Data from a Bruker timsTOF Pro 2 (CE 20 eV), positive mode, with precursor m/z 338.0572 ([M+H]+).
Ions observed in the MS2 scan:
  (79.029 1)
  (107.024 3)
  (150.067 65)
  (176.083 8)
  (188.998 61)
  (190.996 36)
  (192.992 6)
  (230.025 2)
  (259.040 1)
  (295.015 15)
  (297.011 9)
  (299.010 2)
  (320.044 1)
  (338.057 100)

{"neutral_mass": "337.0497", "precursor_ion": "C14H14Cl2N5O+", "fragments": "295.015 C12H9Cl2N4O+, 188.998 C7H7Cl2N2+, 176.083 C9H10N3O+, 150.067 C7H8N3O+", "formula": "C14H13Cl2N5O", "rdbe": "10", "groups": "amide; aniline nitrogen; pyridine; piperazine; aryl chloride", "smiles": "O=C(c1cnccn1)N1CCN(c2ncc(Cl)cc2Cl)CC1", "name": "2-[4-(3,5-dichloropyridin-2-yl)piperazine-1-carbonyl]pyrazine"}
